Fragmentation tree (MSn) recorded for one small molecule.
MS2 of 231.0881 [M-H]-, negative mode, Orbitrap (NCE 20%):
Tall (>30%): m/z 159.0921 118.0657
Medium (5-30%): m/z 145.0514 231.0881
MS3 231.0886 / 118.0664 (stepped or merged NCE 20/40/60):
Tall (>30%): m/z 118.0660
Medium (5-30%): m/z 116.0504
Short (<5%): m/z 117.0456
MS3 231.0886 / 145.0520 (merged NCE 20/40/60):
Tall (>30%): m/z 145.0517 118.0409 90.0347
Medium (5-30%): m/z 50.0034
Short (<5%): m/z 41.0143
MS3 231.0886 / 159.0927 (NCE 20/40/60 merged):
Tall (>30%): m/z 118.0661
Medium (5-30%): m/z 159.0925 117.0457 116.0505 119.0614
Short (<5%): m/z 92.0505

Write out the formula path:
C11H11N4O2-, minus C4H6O2 gives C7H5N4-
{"formula": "C11H12N4O2", "smiles": "OC(=O)C(C)(C)n1cc(-c2ccccn2)nn1"}
